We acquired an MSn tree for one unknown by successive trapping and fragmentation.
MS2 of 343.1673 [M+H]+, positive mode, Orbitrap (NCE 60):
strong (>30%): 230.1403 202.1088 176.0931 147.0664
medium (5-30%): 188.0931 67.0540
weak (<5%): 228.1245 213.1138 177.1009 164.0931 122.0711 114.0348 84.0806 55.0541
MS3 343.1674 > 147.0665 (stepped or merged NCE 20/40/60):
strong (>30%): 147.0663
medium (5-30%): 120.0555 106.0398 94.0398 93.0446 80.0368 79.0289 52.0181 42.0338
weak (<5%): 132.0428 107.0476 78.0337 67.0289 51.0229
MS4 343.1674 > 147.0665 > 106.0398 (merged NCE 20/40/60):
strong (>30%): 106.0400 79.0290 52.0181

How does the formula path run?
C17H20FN6O+ -(C10H13FN2O)-> C7H7N4+ -(C2H3N)-> C5H4N3+
Which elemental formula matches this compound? C17H19FN6O. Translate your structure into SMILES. Cc1nc(N2CCC(COc3ccc(F)cn3)C2)c2cnn(C)c2n1.
